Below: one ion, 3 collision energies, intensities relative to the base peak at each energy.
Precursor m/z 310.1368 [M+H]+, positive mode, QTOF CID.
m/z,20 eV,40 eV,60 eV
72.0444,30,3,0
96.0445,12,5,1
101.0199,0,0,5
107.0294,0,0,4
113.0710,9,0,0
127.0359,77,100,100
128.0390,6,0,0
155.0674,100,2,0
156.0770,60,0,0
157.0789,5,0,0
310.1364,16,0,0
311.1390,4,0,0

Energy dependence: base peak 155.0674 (C9H9F2+) at low CE -> 127.0359 (C7H5F2+) at high CE.
{"formula": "C15H17F2N3O2", "smiles": "CCC(NC(=O)NCc1cc(C)no1)c1ccc(F)cc1F", "name": "1-[1-(2,4-difluorophenyl)propyl]-3-[(3-methyl-1,2-oxazol-5-yl)methyl]urea"}
